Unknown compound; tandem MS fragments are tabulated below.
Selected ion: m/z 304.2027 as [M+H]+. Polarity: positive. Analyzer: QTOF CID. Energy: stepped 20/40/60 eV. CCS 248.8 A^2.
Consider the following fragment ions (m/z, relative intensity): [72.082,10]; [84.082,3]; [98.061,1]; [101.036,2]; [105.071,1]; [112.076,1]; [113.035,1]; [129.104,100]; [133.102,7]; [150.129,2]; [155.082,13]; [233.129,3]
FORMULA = C17H25N3O2
SMILES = C1CCCN1C(=O)CNC(=O)NCCc1cc(C)cc(C)c1
